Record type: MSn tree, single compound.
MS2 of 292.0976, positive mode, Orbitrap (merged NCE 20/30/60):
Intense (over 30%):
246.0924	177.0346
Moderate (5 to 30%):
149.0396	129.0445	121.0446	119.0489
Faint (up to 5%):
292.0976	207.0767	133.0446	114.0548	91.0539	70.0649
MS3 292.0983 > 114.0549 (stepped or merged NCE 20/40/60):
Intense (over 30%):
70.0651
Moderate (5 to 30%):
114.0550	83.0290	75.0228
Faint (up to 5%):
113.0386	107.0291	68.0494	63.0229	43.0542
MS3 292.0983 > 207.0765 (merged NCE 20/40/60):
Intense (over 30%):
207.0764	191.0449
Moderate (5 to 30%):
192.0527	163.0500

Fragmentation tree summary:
C15H15FNO4+ -(C10H7FO2)-> C5H8NO2+
- Precursor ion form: [M+H]+
- Formula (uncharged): C15H14FNO4
- Annotated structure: Cc1c(C(=O)N2CCCC2C(=O)O)oc2c(F)cccc12
